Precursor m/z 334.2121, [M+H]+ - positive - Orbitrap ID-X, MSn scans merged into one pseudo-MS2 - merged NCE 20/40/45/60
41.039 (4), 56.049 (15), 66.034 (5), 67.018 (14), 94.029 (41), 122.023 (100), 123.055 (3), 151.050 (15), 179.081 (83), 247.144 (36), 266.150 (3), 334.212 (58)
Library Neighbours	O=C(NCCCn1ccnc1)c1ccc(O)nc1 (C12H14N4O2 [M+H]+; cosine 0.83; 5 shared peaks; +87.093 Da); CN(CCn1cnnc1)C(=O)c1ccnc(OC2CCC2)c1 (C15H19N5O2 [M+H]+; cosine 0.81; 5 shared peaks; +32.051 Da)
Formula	C18H27N3O3
Smiles	O=C(NCCCN1CCOCC1)c1ccnc(OC2CCCC2)c1
